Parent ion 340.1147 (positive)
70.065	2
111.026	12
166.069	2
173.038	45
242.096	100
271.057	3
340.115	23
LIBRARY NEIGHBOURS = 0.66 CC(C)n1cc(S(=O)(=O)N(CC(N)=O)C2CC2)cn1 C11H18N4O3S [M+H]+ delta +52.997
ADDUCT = [M+H]+
FORMULA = C15H21N3O2S2
PRECURSOR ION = C15H22N3O2S2+
SMILES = Cc1nn(C)c(C)c1S(=O)(=O)N(CCc1cccs1)C1CC1
INSTRUMENT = Orbitrap ID-X
COLLISION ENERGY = NCE 15%
